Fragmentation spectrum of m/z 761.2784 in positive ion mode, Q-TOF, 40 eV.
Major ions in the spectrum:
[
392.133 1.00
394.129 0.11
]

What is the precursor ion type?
[2M+Na]+
Assigned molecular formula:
C18H27NO3S2
Annotated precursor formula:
C36H54N2NaO6S4+
Top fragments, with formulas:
392.133 C18H27NNaO3S2+
